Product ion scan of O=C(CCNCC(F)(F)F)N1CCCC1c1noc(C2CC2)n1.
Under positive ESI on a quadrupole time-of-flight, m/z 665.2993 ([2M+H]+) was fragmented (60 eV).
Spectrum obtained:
	70.065 (rel. int. 63)
	112.039 (rel. int. 16)
	112.077 (rel. int. 18)
	138.106 (rel. int. 9)
	180.113 (rel. int. 100)
Collision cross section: 242.2
